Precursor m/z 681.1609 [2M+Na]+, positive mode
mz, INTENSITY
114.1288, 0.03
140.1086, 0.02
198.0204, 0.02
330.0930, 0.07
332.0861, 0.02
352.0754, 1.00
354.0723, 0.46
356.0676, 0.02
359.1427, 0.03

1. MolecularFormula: C15H20ClNO3S
2. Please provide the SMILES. CC1CC(C)CN(C(=O)CS(=O)(=O)c2cccc(Cl)c2)C1
3. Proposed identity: 2-(3-chlorobenzenesulfonyl)-1-(3,5-dimethylpiperidin-1-yl)ethan-1-one
4. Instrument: Bruker timsTOF Pro 2
5. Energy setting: 60 eV
6. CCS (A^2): 254.8
